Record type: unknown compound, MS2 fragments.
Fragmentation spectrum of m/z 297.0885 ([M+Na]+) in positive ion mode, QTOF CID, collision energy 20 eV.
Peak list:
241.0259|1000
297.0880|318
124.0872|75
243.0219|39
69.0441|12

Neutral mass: 274.0987. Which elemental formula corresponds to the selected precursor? C11H18N2NaO4S+. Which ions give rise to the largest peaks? 241.0259 C7H10N2NaO4S+. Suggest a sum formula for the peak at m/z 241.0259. C7H10N2NaO4S+. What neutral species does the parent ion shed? C4H8 (butene) to 241.0259. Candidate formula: C11H18N2O4S. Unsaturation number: 4. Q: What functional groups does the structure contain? amide, sulfone. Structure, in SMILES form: C(CNC(=O)c1cc(C)no1)S(=O)(=O)C(C)(C)C.
